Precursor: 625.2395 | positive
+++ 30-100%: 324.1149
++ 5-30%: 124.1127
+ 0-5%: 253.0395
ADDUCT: [2M+Na]+
FORMULA: C16H19N3OS
FRAGMENTS: 324.1149 C16H19N3NaOS+; 124.1127 C8H14N+
GROUPS: amide; tertiary amine; pyridine; pyrrolidine; thiophene
SMILES: O=C(Nc1nccc2sccc12)C(C1CC1)N1CCCC1
INSTRUMENT: Bruker timsTOF Pro 2
COLLISION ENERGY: 20/40/60 eV combined
CCS: 257.9
